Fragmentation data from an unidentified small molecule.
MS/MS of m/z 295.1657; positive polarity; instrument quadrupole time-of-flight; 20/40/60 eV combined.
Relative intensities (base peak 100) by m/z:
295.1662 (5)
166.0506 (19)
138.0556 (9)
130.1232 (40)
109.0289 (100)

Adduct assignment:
[M+H]+
What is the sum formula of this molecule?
C15H22N2O4
What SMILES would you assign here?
CCN(CC1CCOC1)C(=O)CNC(=O)c1ccoc1C
